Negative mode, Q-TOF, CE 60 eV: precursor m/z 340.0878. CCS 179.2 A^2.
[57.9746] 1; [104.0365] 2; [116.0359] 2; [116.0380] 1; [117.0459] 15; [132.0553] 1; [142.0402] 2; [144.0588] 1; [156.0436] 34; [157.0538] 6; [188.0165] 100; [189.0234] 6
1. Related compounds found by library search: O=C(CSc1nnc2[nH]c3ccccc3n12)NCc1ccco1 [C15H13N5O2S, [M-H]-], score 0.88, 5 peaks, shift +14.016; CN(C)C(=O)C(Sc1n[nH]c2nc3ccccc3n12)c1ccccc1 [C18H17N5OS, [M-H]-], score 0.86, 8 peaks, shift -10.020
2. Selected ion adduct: [M-H]-
3. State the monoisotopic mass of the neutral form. 341.0946
4. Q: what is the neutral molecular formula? C16H15N5O2S
5. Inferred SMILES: CC(NC(=O)CSc1nnc2[nH]c3ccccc3n12)c1ccco1
